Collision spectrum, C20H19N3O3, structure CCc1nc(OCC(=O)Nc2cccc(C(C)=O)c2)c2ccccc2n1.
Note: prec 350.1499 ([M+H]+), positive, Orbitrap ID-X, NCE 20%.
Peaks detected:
{"mz": [215.0817,350.1500,187.0867,175.0867],
 "intensity": [999,696,154,96]}
